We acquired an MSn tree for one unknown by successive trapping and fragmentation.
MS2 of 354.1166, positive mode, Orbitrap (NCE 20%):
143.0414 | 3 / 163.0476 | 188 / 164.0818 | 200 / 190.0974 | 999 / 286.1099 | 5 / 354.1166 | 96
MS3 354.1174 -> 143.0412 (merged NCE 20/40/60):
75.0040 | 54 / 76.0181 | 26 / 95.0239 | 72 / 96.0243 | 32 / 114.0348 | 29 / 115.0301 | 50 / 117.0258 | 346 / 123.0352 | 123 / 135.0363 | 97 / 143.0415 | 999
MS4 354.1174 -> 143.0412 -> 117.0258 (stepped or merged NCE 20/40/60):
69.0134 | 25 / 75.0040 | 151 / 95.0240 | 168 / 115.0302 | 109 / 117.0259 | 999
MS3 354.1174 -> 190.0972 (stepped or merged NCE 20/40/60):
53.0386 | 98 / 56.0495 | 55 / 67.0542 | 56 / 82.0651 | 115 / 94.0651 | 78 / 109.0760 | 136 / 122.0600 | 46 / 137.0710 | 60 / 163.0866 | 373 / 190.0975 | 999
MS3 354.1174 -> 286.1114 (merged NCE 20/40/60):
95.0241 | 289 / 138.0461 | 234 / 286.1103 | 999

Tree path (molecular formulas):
C15H15F3N5O2+ -(C9H10FN3O2)-> C6H5F2N2+ -(C2H2)-> C4H3F2N2+
C15H15F3N5O2+ -(C5H3F3N2O)-> C10H12N3O+
Determine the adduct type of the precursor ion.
[M+H]+
Suggest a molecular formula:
C15H14F3N5O2
Structure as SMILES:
c1(-c2noc(C(C)n3ccc(C(F)(F)F)n3)n2)ccc(C)n(C)c1=O
